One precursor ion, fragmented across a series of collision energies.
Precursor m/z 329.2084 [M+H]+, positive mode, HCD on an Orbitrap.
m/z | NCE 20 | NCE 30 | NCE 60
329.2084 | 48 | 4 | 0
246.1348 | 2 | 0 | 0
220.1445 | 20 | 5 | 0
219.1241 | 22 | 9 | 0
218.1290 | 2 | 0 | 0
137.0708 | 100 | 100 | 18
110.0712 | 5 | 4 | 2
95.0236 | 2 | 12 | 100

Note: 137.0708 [C7H9N2O+] is the top peak at low CE, replaced by 95.0236 [C4H3N2O+] once the energy is high.
{"fragments": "220.1445 C12H18N3O+, 219.1241 C11H15N4O+, 137.0708 C7H9N2O+, 95.0236 C4H3N2O+", "formula": "C17H24N6O", "smiles": "CC(C)n1cc(C(=O)N2CCC(N(C)c3cccnn3)CC2)cn1"}
